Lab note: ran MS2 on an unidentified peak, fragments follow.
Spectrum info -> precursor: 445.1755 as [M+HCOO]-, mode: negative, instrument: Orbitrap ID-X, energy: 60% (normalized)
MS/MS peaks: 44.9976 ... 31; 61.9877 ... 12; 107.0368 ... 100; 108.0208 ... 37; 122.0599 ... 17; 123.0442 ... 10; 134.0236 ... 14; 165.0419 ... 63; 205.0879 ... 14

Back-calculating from [M+HCOO]-, 445.1755 - 44.9982 yields a neutral mass of 400.1773 Da.
Mass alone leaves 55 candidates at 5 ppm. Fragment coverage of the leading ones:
C18H21FN8O2 +0.4 ppm, 100%
C19H25N6O2P -0.9 ppm, 100%
C21H20N8O +3.2 ppm, 100%
C25H24N2O3 -3.5 ppm, 100%
C21H20N8O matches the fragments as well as C25H24N2O3; still, the formula is C25H24N2O3 (-3.5 ppm, RDBE 15).
Candidate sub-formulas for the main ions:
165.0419 C8H7NO3-, loss of C18H18NO2
134.0236 C7H4NO2-, loss of C19H21NO3
123.0442 C7H7O2-, loss of C19H18N2O3
122.0599 C7H8NO-, loss of C19H17NO4
108.0208 C6H4O2-, loss of C20H21N2O3
Fragment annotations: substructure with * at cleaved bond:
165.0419 *NC(=O)COc1ccc(O*)cc1
123.0442 *Oc1ccc(OC)cc1
108.0208 *Oc1ccc(O*)cc1
Structure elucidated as COc1ccc(OCC(=O)NCC(c2ccccc2)c2c[nH]c3ccccc23)cc1; its formula is C25H24N2O3.
